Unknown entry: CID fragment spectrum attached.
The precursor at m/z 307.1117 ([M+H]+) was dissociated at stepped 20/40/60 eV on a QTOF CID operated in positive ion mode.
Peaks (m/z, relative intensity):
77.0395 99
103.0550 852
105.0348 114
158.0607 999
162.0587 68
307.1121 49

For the [M+H]+ case the neutral comes to 307.1117 - 1.0073 = 306.1044 Da.
Accurate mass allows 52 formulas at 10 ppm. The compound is C15H18N2O3S (+2.0 ppm, 8 rings plus double bonds).
Fragment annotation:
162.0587 C6H12NO2S+, loss of C9H7NO
158.0607 C10H8NO+, loss of C5H11NO2S
77.0395 C6H5+, loss of C9H14N2O3S; phenyl
Fragment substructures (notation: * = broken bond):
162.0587 *CN(C)C1CCS(=O)(=O)C1
158.0607 *Cc1ncc(-c2ccccc2)o1
77.0395 *c1ccccc1
Matched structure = 3-{methyl[(5-phenyl-1,3-oxazol-2-yl)methyl]amino}-1lambda6-thiolane-1,1-dione, C15H18N2O3S, n1cc(-c2ccccc2)oc1CN(C)C1CCS(=O)(=O)C1
